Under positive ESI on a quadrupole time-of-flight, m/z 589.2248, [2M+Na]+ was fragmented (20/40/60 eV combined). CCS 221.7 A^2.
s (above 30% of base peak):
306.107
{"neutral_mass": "283.1168", "formula": "C12H17N3O5", "fragments": "306.107 C12H17N3NaO5+"}
